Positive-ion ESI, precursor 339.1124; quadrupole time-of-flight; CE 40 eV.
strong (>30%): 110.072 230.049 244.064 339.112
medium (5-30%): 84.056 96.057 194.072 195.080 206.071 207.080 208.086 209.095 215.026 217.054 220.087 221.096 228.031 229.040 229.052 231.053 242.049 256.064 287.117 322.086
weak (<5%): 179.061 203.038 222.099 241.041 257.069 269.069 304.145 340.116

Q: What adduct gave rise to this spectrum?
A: [M+H]+
Q: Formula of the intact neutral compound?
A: C17H15ClN6
Q: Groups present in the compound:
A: nitrile, benzene ring, pyridine, aryl chloride
Q: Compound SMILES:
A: Cc1cc(Cl)c2ncc(C#N)c(N3CCn4nc(C)nc4C3)c2c1
